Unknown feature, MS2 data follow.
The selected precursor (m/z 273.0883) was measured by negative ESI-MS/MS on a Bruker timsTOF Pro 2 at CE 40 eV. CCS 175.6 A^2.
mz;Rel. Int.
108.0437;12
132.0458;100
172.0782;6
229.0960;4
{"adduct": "[M-H]-", "formula": "C14H14N2O4", "groups": "carboxylic acid, amide, pyridine, pyrrolidine, furan", "smiles": "c12ccc(C)nc1cc(C(=O)N1CCCC1C(=O)O)o2"}
